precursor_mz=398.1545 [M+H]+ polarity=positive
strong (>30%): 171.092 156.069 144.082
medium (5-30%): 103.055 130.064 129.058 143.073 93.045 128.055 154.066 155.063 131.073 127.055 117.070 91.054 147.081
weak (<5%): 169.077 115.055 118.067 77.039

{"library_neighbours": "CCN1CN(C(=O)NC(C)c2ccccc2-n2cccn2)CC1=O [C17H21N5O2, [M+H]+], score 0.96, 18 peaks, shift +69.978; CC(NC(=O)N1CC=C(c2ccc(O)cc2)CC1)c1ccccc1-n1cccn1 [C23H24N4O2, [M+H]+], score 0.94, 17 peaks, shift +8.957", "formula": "C21H23N3O3S", "precursor_ion": "C21H24N3O3S+", "diagnostic_ions": "91.054 = benzyl/tropylium, 77.039 = phenyl", "smiles": "CC(NS(=O)(=O)CCc1ccc2c(c1)CCO2)c1ccccc1-n1cccn1", "instrument": "Bruker timsTOF Pro 2", "collision_energy": "60 eV", "ccs": "187.4"}
